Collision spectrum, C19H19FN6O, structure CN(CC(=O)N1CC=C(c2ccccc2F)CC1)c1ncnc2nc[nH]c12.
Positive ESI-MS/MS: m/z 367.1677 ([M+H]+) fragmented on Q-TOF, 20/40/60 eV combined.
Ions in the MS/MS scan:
mz,intensity,formula
119.036,5,
121.051,4,
135.067,13,
148.063,11,
162.078,100,
190.073,71,C8H8N5O+
219.100,6,C9H11N6O+
367.169,47,C19H20FN6O+
CCS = 189.6
